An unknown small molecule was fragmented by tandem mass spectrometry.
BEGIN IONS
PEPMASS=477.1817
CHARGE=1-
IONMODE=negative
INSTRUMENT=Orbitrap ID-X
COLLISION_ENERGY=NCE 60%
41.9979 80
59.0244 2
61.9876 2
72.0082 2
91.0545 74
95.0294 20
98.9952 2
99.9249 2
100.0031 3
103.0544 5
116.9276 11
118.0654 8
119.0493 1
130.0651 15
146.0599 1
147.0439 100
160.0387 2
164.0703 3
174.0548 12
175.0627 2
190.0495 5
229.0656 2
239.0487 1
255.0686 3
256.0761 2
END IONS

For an [M-H]- ion, the uncharged species has mass 477.1817 + 1.0073 = 478.1890 Da.
Elemental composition C27H27FN2O5 (-3.0 ppm, RDBE 15), picked from 138 formulas within 5 ppm.
MS2 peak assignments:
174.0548 C10H8NO2-, loss of C17H18FNO3
147.0439 C9H7O2-, loss of C18H19FN2O3
130.0651 C9H8N-, loss of C18H18FNO5
118.0654 C8H8N-, loss of C19H18FNO5
95.0294 C6H4F-, loss of C21H22N2O5
91.0545 C7H7-, loss of C20H19FN2O5
41.9979 CNO-, loss of C26H26FNO4; cyanate
Substructure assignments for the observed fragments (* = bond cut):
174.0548 *C(=O)NC(Cc1ccccc1)C(*)=O
147.0439 *C(Cc1ccccc1)C(=O)O
118.0654 *NC(*)Cc1ccccc1
95.0294 *c1ccc(F)cc1
What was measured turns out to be COc1cc2c(cc1OC)C(c1ccc(F)cc1)N(C(=O)NC(Cc1ccccc1)C(=O)O)CC2, i.e. C27H27FN2O5.
